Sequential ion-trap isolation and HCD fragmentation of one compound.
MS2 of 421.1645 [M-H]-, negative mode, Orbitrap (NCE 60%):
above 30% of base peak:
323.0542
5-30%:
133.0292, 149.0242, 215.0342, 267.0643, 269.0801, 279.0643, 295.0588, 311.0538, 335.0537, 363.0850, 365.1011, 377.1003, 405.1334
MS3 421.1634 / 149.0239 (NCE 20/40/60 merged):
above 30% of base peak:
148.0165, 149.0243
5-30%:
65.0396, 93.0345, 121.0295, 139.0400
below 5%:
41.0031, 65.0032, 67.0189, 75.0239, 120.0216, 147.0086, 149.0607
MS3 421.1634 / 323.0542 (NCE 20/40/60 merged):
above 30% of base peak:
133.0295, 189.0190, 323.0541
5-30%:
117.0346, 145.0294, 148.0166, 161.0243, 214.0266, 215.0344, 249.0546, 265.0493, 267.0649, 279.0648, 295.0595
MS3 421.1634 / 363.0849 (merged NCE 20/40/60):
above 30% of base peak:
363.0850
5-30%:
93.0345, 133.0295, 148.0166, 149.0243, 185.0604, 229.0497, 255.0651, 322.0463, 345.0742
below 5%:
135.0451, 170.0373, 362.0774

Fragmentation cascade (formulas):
C25H25O6-, minus C4H10 gives C21H15O6-
formula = C25H26O6
class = Isoflavonoids / Isoflavans
name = 6,8-Diprenylorobol
smiles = CC(C)=CCc1c(O)c(CC=C(C)C)c2occ(-c3ccc(O)c(O)c3)c(=O)c2c1O
